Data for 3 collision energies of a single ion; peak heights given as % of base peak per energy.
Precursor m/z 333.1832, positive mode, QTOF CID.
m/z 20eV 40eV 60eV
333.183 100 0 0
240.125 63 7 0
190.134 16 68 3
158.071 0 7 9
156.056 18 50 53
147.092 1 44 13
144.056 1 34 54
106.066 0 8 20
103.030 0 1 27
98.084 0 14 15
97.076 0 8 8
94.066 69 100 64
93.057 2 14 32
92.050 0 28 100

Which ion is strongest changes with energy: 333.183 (C19H21N6+) at the low end, 92.050 (C6H6N+) at the high end.
ADDUCT	[M+H]+
FORMULA	C19H20N6
NAME	3-({4-[(pyridin-3-yl)methyl]piperazin-1-yl}methyl)imidazo[1,2-a]pyridine-6-carbonitrile
SMILES	N#Cc1ccc2ncc(CN3CCN(Cc4cccnc4)CC3)n2c1
